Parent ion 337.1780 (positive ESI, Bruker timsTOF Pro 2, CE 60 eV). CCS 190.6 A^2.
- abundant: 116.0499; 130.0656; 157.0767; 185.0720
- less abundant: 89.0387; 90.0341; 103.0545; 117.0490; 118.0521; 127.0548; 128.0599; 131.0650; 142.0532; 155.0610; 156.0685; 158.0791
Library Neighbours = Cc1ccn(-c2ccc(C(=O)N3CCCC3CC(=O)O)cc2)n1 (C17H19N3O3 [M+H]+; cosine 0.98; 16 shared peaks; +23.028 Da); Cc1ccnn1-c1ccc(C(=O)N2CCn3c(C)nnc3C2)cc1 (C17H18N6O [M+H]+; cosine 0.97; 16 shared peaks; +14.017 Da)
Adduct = [M+H]+
Formula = C18H20N6O
Smiles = n1(-c2ccc(C(=O)N3CCn4c(CC)nnc4C3)cc2)ccc(C)n1
Name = 1-(4-{3-ethyl-5H,6H,7H,8H-[1,2,4]triazolo[4,3-a]pyrazine-7-carbonyl}phenyl)-3-methyl-1H-pyrazole
